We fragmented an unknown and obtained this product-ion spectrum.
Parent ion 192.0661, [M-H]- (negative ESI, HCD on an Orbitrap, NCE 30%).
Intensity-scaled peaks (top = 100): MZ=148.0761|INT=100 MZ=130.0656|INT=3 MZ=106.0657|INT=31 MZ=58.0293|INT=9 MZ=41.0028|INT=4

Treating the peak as [M-H]- leaves a neutral of 192.0661 + 1.0073 = 193.0734 Da.
The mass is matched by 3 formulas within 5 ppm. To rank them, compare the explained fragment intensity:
C10H11NO3 -2.7 ppm, 100%
C8H13F2NS -1.6 ppm, 21%
C5H12ClN5O +1.8 ppm, 9%
Annotation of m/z 148.0761 as C9H10NO- requires C10H11NO3; C8H13F2NS cannot supply it.
Fragment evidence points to C10H11NO3; deviation -2.7 ppm, 6 rings plus double bonds.
Fragment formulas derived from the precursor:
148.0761 C9H10NO-, loss of carbon dioxide (CO2)
130.0656 C9H8N-, loss of CH2O3
106.0657 C7H8N-, loss of C3H2O3
58.0293 C2H4NO-, loss of C8H6O2
41.0028 C2HO-, loss of C8H9NO2
Suggested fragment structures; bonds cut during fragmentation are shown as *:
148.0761 *c1ccc(C)c(NC(C)=O)c1
106.0657 *Nc1cc(*)ccc1C
58.0293 *NC(C)=O
Our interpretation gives 3-acetamido-4-methylbenzoic acid (C10H11NO3): CC(=O)Nc1cc(C(=O)O)ccc1C
Exact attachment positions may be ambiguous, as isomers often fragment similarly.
